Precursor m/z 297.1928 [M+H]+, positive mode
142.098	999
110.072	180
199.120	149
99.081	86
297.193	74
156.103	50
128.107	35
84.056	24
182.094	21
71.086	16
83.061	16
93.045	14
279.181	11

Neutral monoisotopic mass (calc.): 296.1848. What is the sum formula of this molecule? C14H24N4O3. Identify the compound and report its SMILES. n1c(NC(=O)CNC(=O)CC(C)(C)C)ccn1CCOC. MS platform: Bruker timsTOF Pro 2. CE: stepped 20/40/60 eV. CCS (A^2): 174.0.
